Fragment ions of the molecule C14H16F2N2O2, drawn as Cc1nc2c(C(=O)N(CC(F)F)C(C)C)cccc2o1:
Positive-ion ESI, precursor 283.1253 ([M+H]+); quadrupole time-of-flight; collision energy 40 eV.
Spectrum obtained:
91.018 (8), 104.050 (2, C7H6N+), 106.029 (5), 132.045 (52, C8H6NO+), 160.040 (100, C9H6NO2+)
